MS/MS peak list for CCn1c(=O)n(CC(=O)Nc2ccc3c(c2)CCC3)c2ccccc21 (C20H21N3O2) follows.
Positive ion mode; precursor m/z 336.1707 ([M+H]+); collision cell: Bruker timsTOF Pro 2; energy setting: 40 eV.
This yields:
LARGE | 175.087
MEDIUM | 119.061, 147.056
SMALL | 147.092
